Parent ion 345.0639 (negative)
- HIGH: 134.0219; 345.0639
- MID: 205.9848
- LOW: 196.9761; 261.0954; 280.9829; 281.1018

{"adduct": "[M-H]-", "neutral_mass": "346.0711", "candidate_formulas": "C13H13F3N4O2S (+0.1 ppm), C11H16ClN6O3P (+0.5 ppm), C9H16ClF5N2O4 (-2.0 ppm), C8H17ClFN6O4P (-2.8 ppm), C16H12F2N4OS (+3.4 ppm); 53 CHNOPSFCl formulas within 5 ppm", "formula": "C13H13F3N4O2S", "precursor_ion": "C13H12F3N4O2S-", "fragments": "134.0219 C5H3F3N-", "rdbe": "8", "groups": "sulfonamide, pyrimidine, trifluoromethyl", "smiles": "O=S(=O)(Nc1cnc(CC2CC2)nc1)c1c[nH]c(C(F)(F)F)c1", "instrument": "Orbitrap ID-X", "collision_energy": "20% (normalized)"}
